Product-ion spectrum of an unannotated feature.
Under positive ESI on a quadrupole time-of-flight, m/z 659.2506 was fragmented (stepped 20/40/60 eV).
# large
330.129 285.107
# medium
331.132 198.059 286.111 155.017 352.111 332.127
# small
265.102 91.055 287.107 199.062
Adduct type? [2M+H]+
Monoisotopic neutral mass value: 329.1209
Looking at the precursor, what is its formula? C28H41F2N6O6S2+
Elemental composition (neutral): C14H20FN3O3S
Note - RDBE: 6
Groups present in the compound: amide; tertiary amine; sulfonamide; benzene ring; pyrrolidine
Propose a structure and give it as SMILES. CN(C)S(=O)(=O)c1cccc(CN2CC(F)CC2C(N)=O)c1
Compound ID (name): (2S,4R)-1-{[3-(dimethylsulfamoyl)phenyl]methyl}-4-fluoropyrrolidine-2-carboxamide
